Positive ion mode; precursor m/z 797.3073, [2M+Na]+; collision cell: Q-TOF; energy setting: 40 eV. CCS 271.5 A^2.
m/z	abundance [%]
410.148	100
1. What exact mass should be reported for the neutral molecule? 387.1583
2. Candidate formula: C23H21N3O3
3. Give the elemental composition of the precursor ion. C46H42N6NaO6+
4. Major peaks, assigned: 410.148 C23H21N3NaO3+
